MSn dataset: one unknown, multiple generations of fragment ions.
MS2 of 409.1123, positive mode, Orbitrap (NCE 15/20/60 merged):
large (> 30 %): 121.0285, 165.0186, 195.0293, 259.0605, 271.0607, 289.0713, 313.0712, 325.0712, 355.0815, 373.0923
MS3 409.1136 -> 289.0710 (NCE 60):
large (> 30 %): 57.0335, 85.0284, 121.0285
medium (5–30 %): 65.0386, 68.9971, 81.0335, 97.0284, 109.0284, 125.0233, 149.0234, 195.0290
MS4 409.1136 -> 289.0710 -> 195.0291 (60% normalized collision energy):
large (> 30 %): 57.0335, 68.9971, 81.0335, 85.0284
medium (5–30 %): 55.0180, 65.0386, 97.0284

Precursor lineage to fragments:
C19H21O10+ -(C4H8O4)-> C15H13O6+ -(C6H6O)-> C9H7O5+
- Anyone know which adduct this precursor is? [M+H]+
- Which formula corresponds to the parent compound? C19H20O10
- Which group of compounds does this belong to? Organooxygen compounds / Carbohydrates and carbohydrate conjugates
- Proposed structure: O=C(c1ccc(O)cc1)c1c(O)cc(O)c(C2OC(CO)C(O)C(O)C2O)c1O
- Name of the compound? Iriflophenone 3-C-glucoside
- Which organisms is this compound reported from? Aquilaria sinensis
